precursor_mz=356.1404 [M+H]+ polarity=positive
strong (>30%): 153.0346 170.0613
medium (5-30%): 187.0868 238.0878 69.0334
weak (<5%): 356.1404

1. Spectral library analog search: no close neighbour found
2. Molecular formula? C19H18FN3O3
3. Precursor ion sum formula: C19H19FN3O3+
4. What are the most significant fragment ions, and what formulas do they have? 187.0868 C11H11N2O+, 170.0613 C8H9FNO2+, 153.0346 C8H6FO2+, 69.0334 C4H5O+
5. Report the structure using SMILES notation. COc1ccc(C(=O)NCC(C)c2nc(-c3ccccc3)no2)c(F)c1
6. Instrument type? Orbitrap ID-X
7. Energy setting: NCE 20%
